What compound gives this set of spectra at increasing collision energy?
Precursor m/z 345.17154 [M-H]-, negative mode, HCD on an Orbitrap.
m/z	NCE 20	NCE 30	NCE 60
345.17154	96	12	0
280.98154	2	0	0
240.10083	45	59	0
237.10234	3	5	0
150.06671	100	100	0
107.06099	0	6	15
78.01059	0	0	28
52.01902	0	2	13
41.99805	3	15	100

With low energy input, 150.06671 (C7H8N3O-) is the prominent product ion; with high energy input, 41.99805 (CNO-) is.
Fragments: 240.10083 C13H12N4O-; 150.06671 C7H8N3O-; 107.06099 C6H7N2-; 41.99805 CNO-
Formula: C21H22N4O
Smiles: Cc1ccc(CC(NC(=O)c2n[nH]c3c2CCC3)c2ccccn2)cc1
